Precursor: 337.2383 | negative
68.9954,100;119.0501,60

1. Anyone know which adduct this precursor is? [M-H]-
2. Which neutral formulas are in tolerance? C20H34O4 (-0.4 ppm), C11H28F2N10 (-3.2 ppm), C13H31FN6O3 (+4.2 ppm); 10 CHNOPSFCl formulas within 5 ppm
3. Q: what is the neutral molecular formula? C20H34O4
4. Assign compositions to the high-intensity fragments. 119.0501 C8H7O-
5. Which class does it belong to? Lipids and lipid-like molecules > Prenol lipids > Diterpenoids
6. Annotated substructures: carboxylic acid, alcohol
7. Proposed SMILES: CC(=CCO)CCC1C(C)(O)CCC2C(C)(C(=O)O)CCCC12C
8. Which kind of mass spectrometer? Orbitrap ID-X
9. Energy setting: NCE 60
